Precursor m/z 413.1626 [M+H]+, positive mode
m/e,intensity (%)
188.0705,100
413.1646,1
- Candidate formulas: C23H25ClN2O3 (-0.1 ppm), C16H25ClN8OS (-1.8 ppm), C20H32Cl2F2S (-4.0 ppm); 79 CHNOPSFCl formulas within 5 ppm
- From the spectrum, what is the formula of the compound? C23H25ClN2O3
- Functional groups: amide; lactam; benzene ring; aryl chloride
- Suggested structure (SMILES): c1(Cl)ccc(C2(CNC(=O)c3ccc4c(c3)CCC(=O)N4C)CCOCC2)cc1
- Give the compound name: N-{[4-(4-chlorophenyl)oxan-4-yl]methyl}-1-methyl-2-oxo-1,2,3,4-tetrahydroquinoline-6-carboxamide
- MS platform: Orbitrap ID-X
- CE: NCE 20%
